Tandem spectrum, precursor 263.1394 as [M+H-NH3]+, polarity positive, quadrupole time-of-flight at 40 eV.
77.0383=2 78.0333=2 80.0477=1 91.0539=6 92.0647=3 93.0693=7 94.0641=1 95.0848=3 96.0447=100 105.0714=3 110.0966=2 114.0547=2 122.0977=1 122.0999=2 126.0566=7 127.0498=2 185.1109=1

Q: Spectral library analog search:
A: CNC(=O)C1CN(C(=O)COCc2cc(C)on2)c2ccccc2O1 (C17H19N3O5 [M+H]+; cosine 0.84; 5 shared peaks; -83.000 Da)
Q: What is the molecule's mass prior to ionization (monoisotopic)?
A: 279.1583
Q: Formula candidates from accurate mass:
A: C14H21N3O3 (+1.4 ppm), C11H22FN3O4 (-2.7 ppm), C13H26ClNO3 (-5.2 ppm), C12H18FN7 (-7.5 ppm); 10 CHNOPSFCl formulas within 10 ppm
Q: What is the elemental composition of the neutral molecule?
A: C14H21N3O3
Q: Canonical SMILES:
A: Cc1cc(COCC(=O)NC2CC(N)C23CCC3)no1
